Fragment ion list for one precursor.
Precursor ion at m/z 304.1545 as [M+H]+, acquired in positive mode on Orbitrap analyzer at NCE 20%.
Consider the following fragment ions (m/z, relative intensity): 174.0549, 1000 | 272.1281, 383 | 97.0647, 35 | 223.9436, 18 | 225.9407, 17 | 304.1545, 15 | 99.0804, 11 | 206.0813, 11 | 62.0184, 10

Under [M+H]+, neutral M equals 304.1545 - 1.0073 = 303.1472 Da.
Tolerance 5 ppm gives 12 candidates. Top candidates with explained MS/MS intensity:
C8H23FN5O4P +0.2 ppm, 95%
C9H23ClFN5O3 -0.4 ppm, 93%
C17H21NO4 +0.5 ppm, 97%
C10H21N7O2S -1.7 ppm, 30%
The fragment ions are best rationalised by C17H21NO4 (delta +0.5 ppm, RDBE 8).
Going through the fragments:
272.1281 C16H18NO3+, loss of methanol (CH4O)
174.0549 C10H8NO2+, loss of C7H14O2
97.0647 C6H9O+, loss of C11H13NO3
Conclusion: 3-(methoxymethyl)-N-(4-methyloxan-4-yl)-1-benzofuran-2-carboxamide, C17H21NO4, COCc1c(C(=O)NC2(C)CCOCC2)oc2ccccc12.
